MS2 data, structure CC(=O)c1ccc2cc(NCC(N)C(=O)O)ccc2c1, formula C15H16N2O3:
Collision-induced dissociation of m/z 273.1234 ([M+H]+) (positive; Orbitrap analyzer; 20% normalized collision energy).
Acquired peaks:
* 43.0180 -> 7 "C2H3O+"
* 76.0393 -> 14 "C2H6NO2+"
* 88.0393 -> 17 "C3H6NO2+"
* 144.0809 -> 9 "C10H10N+"
* 156.0809 -> 12 "C11H10N+"
* 168.0810 -> 37 "C12H10N+"
* 186.0916 -> 41 "C12H12NO+"
* 198.0916 -> 100 "C13H12NO+"
* 210.0917 -> 45 "C14H12NO+"
* 255.1132 -> 7 "C15H15N2O2+"
* 256.0971 -> 21 "C15H14NO3+"
* 273.1239 -> 63 "C15H17N2O3+"
